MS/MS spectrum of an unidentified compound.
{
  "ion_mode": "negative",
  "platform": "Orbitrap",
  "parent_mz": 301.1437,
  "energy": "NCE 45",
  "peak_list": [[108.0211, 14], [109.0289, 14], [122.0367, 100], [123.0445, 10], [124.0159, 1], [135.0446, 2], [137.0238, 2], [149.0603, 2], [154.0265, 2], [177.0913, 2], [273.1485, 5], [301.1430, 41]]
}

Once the [M-H]- adduct is accounted for, M = 301.1437 + 1.0073 = 302.1510 Da.
Formula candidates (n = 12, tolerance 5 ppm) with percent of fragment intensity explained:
C13H23ClN4O2 +0.1 ppm, 95%
C12H23N4O3P +0.7 ppm, 95%
C18H22O4 -2.8 ppm, 100%
The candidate C18H22O4 wins on explained fragment intensity; error -2.8 ppm, RDBE 8.
Key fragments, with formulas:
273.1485 C17H21O3-, loss of carbon monoxide (CO)
123.0445 C7H7O2-, loss of C11H14O2
122.0367 C7H6O2-, loss of C11H15O2
109.0289 C6H5O2-, loss of C12H16O2
108.0211 C6H4O2-, loss of C12H17O2
Pathway/superclass/class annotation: Shikimates and Phenylpropanoids > Lignans > Dibenzylbutane lignans
Known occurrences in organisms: Schisandra chinensis, Larrea tridentata, Larrea divaricata, among others
Compound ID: Masoprocol; molecular formula C18H22O4; SMILES CC(Cc1ccc(O)c(O)c1)C(C)Cc1ccc(O)c(O)c1
